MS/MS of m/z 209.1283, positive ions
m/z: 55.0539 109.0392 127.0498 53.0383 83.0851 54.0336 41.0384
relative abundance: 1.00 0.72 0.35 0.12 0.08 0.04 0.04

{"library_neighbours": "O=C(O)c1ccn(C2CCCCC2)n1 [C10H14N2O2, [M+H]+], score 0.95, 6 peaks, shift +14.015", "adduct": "[M+H]+", "formula": "C11H16N2O2", "smiles": "Cc1cc(C(=O)O)nn1C1CCCCC1", "instrument": "Orbitrap ID-X", "collision_energy": "NCE 60"}
